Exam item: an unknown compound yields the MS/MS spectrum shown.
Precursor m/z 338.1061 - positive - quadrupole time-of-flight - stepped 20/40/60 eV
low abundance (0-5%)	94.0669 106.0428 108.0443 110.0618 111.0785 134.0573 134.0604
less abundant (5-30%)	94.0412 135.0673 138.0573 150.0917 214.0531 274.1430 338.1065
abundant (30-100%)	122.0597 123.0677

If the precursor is [M+H]+, then M = 338.1061 - 1.0073 = 337.0988 Da.
Formula: C16H19NO5S, +1.3 ppm, RDBE 8 (one of 74 candidates at 10 ppm).
Top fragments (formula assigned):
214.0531 C9H12NO3S+, loss of C7H8O2
123.0677 C7H9NO+, loss of C9H11O4S
122.0597 C7H8NO+, loss of C9H12O4S
108.0443 C6H6NO+, loss of C10H14O4S
94.0412 C6H6O+, loss of C10H14NO4S
Bond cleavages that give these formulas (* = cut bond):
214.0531 *CCS(=O)(=O)N(C)c1ccc(O)cc1
123.0677 *N(C)c1ccc(O)cc1
122.0597 *N(C)c1ccc(O)cc1
108.0443 *N(*)c1ccc(O)cc1
The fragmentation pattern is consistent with COc1ccc(OCCS(=O)(=O)N(C)c2ccc(O)cc2)cc1, formula C16H19NO5S.
Isomeric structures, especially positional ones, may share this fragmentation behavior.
